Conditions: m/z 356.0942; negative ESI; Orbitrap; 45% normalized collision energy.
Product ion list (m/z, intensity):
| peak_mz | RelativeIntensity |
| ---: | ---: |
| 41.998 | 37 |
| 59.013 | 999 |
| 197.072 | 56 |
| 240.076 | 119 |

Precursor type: [M-H]-. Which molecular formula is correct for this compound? C16H21Cl2N3O2. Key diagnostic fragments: 59.013 = acetate or sugar cross-ring ion. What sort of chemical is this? Organoheterocyclic compounds / Benzimidazoles. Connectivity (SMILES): Cn1c(CCCC(=O)O)nc2cc(N(CCCl)CCCl)ccc21. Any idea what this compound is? Bendamustine.
